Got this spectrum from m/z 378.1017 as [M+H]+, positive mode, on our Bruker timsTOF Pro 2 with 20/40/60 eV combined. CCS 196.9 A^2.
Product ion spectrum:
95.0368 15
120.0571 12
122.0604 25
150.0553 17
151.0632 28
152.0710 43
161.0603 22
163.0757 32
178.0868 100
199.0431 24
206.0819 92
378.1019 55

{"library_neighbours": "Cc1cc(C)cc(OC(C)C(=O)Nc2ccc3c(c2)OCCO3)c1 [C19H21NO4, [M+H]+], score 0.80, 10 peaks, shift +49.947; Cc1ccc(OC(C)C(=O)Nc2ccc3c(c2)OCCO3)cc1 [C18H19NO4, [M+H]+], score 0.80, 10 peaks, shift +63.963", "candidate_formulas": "C18H19NO6S (+3.0 ppm), C17H20N3O3PS (-5.0 ppm), C11H13F6N5O3 (+5.7 ppm), C11H22ClF2N5OS2 (+5.8 ppm); 127 CHNOPSFCl formulas within 10 ppm", "formula": "C18H19NO6S", "precursor_ion": "C18H20NO6S+", "fragments": "206.0819 C11H12NO3+; 199.0431 C9H11O3S+; 178.0868 C10H12NO2+; 161.0603 C10H9O2+; 152.0710 C8H10NO2+; 151.0632 C8H9NO2+; 150.0553 C8H8NO2+; 122.0604 C7H8NO+", "smiles": "CC(Oc1ccc(S(C)(=O)=O)cc1)C(=O)Nc1ccc2c(c1)OCCO2"}
